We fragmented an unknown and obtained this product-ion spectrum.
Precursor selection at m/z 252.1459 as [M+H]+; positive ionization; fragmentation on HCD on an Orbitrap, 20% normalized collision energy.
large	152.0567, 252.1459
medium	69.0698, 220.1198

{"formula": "C11H17N5O2", "smiles": "COC(C)(C)CCn1cnc2c(nnn2C)c1=O"}
